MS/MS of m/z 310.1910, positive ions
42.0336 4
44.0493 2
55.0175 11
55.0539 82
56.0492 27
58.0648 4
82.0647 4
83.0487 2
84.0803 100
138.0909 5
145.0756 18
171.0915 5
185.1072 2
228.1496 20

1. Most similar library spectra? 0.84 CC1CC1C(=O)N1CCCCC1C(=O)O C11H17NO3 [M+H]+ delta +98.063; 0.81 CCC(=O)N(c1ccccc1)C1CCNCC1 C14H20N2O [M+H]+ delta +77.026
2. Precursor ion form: [M+H]+
3. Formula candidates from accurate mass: C11H27N5O3S (+0.8 ppm), C19H23N3O (-1.3 ppm), C11H25ClFN7 (-2.2 ppm), C12H20FN9 (+3.7 ppm), C16H24FN3O2 (-5.0 ppm); 7 CHNOPSFCl formulas within 5 ppm
4. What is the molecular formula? C19H23N3O
5. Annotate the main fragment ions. 228.1496 C14H18N3+, 171.0915 C11H11N2+, 145.0756 C9H9N2+, 138.0909 C8H12NO+, 84.0803 C5H10N+, 56.0492 C3H6N+, 55.0539 C4H7+, 55.0175 C3H3O+
6. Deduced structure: O=C(C1CCC1)N1CCC(c2cnn(-c3ccccc3)c2)CC1
7. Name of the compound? 1-CYCLOBUTANECARBONYL-4-(1-PHENYL-1H-PYRAZOL-4-YL)PIPERIDINE
8. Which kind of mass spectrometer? Orbitrap ID-X
9. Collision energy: NCE 60%
